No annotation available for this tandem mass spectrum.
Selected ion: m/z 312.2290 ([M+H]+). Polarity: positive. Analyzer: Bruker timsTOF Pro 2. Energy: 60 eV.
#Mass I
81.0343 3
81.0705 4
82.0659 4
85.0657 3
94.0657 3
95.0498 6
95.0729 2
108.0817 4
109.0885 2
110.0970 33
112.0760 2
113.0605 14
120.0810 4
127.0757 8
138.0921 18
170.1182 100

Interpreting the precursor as [M+H]+ gives M = 312.2290 - 1.0073, i.e. 311.2217 Da.
My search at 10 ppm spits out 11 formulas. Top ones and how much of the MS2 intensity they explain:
C9H29N9OS +0.5 ppm, 53%
C16H29N3O3 +2.7 ppm, 100%
C14H26FN7 -5.3 ppm, 36%
C11H27F2N7O -9.0 ppm, 55%
m/z 113.0605 -> C6H9O2+ (from C16H29N3O3); no match within C11H27F2N7O.
The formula C16H29N3O3 best accounts for the observed fragments, at +2.7 ppm and RDBE 4.
Assigned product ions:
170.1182 C9H16NO2+, loss of C7H14N2O
138.0921 C8H12NO+, loss of C8H18N2O2
127.0757 C7H11O2+, loss of C9H19N3O
113.0605 C6H9O2+, loss of C10H21N3O
110.0970 C7H12N+, loss of C9H18N2O3
95.0498 C6H7O+, loss of C10H23N3O2
82.0659 C5H8N+, loss of C11H22N2O3
Final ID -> CCN1CCN(C(=O)C(C)N2CCC(C(=O)OC)CC2)CC1 | C16H29N3O3
